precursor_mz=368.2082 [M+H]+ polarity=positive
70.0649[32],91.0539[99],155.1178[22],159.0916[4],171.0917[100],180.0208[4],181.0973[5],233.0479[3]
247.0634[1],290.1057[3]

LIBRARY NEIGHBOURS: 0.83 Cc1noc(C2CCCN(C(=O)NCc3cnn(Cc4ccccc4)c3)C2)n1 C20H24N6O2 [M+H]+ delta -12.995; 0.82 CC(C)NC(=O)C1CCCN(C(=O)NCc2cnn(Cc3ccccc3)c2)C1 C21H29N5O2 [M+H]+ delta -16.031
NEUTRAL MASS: 367.2008
FORMULA: C20H25N5O2
PRECURSOR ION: C20H26N5O2+
SMILES: O=C(NC1CC1)C1CCCN1C(=O)NCc1cnn(Cc2ccccc2)c1
NAME: N1-[(1-benzyl-1H-pyrazol-4-yl)methyl]-N2-cyclopropylpyrrolidine-1,2-dicarboxamide
INSTRUMENT: Orbitrap ID-X
COLLISION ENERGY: NCE 20/30/60 merged
